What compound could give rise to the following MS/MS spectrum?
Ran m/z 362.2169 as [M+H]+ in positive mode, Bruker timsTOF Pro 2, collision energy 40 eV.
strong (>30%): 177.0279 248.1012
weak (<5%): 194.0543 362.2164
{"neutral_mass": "361.2089", "precursor_ion": "C16H27F3N5O+", "fragments": "248.1012 C10H13F3N3O+; 177.0279 C6H4F3N2O+", "formula": "C16H26F3N5O", "rdbe": "5", "groups": "amide, tertiary amine, piperazine, pyrazole, trifluoromethyl", "smiles": "FC(F)(F)Cn1cc(C(=O)NCC(C)CN2CCN(CC)CC2)cn1", "name": "N-[3-(4-ethylpiperazin-1-yl)-2-methylpropyl]-1-(2,2,2-trifluoroethyl)-1H-pyrazole-4-carboxamide"}
